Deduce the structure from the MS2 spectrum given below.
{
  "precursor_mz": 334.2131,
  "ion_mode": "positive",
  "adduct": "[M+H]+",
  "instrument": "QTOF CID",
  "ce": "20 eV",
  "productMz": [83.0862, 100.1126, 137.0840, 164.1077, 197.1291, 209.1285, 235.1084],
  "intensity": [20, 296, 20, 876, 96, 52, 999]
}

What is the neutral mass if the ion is [M+H]+? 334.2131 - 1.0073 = 333.2058 Da.
Formula: C18H27N3O3, +1.7 ppm, RDBE 7 (one of 18 candidates at 10 ppm).
Main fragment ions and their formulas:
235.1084 C12H15N2O3+, loss of C6H13N
209.1285 C11H17N2O2+, loss of C7H11NO
197.1291 C10H17N2O2+, loss of C8H11NO
164.1077 C10H14NO+, loss of C8H14N2O2
100.1126 C6H14N+, loss of C12H14N2O3
Identity: 1-cyclohexyl-3-{2-[(2-ethoxyphenyl)amino]propanoyl}urea, C18H27N3O3, structure O=C(NC(=O)C(C)Nc1ccccc1OCC)NC1CCCCC1.
